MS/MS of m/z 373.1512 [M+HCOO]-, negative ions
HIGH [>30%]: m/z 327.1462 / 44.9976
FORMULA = C17H20N4O3
FRAGMENTS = 327.1462 C17H19N4O3-
SMILES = Cc1noc(C)c1CCC(=O)NCc1ccc(-c2ccnn2C)o1
INSTRUMENT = Orbitrap ID-X
COLLISION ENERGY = NCE 15%
